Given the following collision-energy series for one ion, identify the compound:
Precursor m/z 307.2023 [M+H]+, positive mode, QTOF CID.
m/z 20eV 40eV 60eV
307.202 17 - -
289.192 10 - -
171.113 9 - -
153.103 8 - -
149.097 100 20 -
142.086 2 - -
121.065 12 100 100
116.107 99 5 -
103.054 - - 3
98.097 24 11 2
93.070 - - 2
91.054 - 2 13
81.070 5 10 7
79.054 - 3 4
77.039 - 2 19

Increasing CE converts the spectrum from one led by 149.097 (C10H13O+) to one led by 121.065 (C8H9O+).
Exercise: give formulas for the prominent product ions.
289.192 C17H25N2O2+, 149.097 C10H13O+, 121.065 C8H9O+, 116.107 C6H14NO+, 98.097 C6H12N+, 91.054 C7H7+, 81.070 C6H9+, 77.039 C6H5+
Which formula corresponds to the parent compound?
C17H26N2O3
What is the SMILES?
CCOc1ccc(CNC(=O)NCC2CCCC2O)cc1C
Record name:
1-[(4-ethoxy-3-methylphenyl)methyl]-3-[(2-hydroxycyclopentyl)methyl]urea
